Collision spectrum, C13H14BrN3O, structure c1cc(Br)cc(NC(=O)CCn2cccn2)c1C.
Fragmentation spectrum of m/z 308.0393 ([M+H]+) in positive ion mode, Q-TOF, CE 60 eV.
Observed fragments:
# abundant (>30%)
106.0652 [C7H8N+], 107.0733 [C7H9N+]
# less abundant (5-30%)
69.0451 [C3H5N2+], 89.0391 [C7H5+], 90.0468 [C7H6+], 115.0544, 118.0650 [C8H8N+], 142.0662 [C10H8N+], 143.0728 [C10H9N+], 160.0770 [C10H10NO+], 168.9653 [C7H6Br+]
CCS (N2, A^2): 163.3
